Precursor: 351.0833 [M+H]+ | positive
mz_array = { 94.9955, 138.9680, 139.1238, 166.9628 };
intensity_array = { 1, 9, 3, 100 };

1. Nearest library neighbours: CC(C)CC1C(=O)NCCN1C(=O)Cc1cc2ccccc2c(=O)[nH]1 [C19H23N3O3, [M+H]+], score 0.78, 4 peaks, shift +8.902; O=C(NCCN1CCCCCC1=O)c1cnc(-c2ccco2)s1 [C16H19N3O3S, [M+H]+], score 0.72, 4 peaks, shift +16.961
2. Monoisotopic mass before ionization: 350.0759
3. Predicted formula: C16H18N2O3S2
4. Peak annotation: 166.9628 C7H3OS2+; 138.9680 C6H3S2+
5. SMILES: O=C(O)C(C1CC1)N1CCN(C(=O)c2cc3sccc3s2)CC1
6. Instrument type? Bruker timsTOF Pro 2
7. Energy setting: 40 eV
8. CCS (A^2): 185.7
